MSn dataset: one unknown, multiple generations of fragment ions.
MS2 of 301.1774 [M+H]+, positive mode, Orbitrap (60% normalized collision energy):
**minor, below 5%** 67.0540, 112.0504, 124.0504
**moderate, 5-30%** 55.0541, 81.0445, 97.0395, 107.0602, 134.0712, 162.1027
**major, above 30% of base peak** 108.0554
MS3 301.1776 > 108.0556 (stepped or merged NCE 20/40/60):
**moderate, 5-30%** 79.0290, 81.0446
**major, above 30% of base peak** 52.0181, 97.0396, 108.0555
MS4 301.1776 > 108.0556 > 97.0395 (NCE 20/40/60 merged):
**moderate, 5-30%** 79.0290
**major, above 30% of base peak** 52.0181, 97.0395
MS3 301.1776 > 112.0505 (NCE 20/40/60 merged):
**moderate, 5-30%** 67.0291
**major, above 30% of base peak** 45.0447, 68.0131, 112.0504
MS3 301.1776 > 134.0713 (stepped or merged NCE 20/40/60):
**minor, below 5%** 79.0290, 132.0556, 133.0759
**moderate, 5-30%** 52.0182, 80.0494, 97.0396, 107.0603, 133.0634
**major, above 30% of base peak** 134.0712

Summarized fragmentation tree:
C15H21N6O+ -(C10H15N3O)-> C5H6N3+
C15H21N6O+ -(C11H15N3)-> C4H6N3O+
C15H21N6O+ -(C8H13N3O)-> C7H8N3+
FORMULA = C15H20N6O
SMILES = CCOc1cc(NC2CCN(c3cnccn3)CC2)ncn1
